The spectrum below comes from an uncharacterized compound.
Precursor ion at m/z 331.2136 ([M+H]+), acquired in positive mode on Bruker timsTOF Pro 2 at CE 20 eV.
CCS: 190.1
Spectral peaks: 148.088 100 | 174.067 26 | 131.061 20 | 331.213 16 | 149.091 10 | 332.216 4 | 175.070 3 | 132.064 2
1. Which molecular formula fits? C18H26N4O2
2. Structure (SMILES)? CC(C)OC1CC(NC(=O)NCc2cn3ccccc3n2)C1(C)C
